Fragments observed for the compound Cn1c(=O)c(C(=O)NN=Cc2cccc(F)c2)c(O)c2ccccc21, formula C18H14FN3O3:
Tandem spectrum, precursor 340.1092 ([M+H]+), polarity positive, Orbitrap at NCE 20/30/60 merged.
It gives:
57.070 380
106.065 299
134.061 679
139.066 999 C7H8FN2+
202.049 230 C11H8NO3+
340.107 693 C18H15FN3O3+
